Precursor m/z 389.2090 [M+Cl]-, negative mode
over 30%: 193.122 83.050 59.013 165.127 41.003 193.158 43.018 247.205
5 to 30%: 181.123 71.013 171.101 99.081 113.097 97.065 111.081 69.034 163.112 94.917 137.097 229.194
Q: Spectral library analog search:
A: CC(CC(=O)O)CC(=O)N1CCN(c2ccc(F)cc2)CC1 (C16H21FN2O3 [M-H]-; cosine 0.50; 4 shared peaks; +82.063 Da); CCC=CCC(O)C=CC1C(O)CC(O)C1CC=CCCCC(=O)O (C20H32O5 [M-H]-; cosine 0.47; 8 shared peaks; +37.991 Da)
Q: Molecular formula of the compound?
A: C20H34O5
Q: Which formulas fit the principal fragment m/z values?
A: 193.122 C12H17O2-; 83.050 C5H7O-; 59.013 C2H3O2-
Q: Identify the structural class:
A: Eicosanoids
Q: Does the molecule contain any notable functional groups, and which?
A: carboxylic acid, alcohol
Q: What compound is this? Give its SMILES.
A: C(=CCC1C(O)CC(O)C1C=CC(O)CCCCC)CCCC(=O)O
Q: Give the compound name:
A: (Z)-7-[(1R,3R,5S)-3,5-dihydroxy-2-[(E,3S)-3-hydroxyoct-1-enyl]cyclopentyl]hept-5-enoic acid
Q: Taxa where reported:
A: Larix sibirica, Homo sapiens and 3 more
Q: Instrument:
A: Orbitrap ID-X
Q: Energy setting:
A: 60% (normalized)
